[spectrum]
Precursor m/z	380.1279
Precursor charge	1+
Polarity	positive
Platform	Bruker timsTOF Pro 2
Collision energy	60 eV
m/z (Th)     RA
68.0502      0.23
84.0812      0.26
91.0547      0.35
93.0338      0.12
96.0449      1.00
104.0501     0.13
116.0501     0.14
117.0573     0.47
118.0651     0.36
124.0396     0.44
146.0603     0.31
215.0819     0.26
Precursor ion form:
[M+H]+
Calculate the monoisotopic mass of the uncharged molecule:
379.1202
Formula, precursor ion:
C17H22N3O5S+
Major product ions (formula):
215.0819 C12H11N2O2+; 124.0396 C6H6NO2+; 96.0449 C5H6NO+; 84.0812 C5H10N+; 68.0502 C4H6N+
Give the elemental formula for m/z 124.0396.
C6H6NO2+
Mass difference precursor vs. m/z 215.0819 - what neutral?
C5H11NO3S
Diagnostic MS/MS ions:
84.0812 = tetrahydropyridinium (piperidine type)
Which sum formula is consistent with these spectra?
C17H21N3O5S
rdbe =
9
Please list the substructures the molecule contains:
amide, alcohol, sulfonamide, benzene ring, piperidine
Structural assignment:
Cc1nc(C)c(C(=O)Nc2ccc(S(=O)(=O)N3CCCC(O)C3)cc2)o1
What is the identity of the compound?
N-{4-[(3-hydroxypiperidin-1-yl)sulfonyl]phenyl}-2,4-dimethyl-1,3-oxazole-5-carboxamide
